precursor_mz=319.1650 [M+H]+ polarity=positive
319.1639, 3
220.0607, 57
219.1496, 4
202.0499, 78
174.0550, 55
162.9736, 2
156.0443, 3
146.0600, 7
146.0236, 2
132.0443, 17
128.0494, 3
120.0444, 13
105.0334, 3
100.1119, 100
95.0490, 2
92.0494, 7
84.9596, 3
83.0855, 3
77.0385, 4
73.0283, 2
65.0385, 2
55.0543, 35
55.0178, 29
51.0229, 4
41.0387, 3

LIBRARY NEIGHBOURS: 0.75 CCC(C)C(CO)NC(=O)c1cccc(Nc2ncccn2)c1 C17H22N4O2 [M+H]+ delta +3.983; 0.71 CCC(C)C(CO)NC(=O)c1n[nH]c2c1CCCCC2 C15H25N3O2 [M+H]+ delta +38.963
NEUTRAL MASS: 318.1580
FORMULA: C17H22N2O4
FRAGMENTS: 220.0607 C11H10NO4+; 202.0499 C11H8NO3+; 174.0550 C10H8NO2+; 132.0443 C8H6NO+; 120.0444 C7H6NO+; 100.1119 C6H14N+; 55.0543 C4H7+; 55.0178 C3H3O+
NAME: 4-[2-(1-azepanylcarbonyl)anilino]-4-oxobutanoic acid
SMILES: O=C(O)CCC(=O)Nc1ccccc1C(=O)N1CCCCCC1
INSTRUMENT: Orbitrap ID-X, MSn scans merged into one pseudo-MS2
COLLISION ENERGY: merged NCE 15/20/40/60
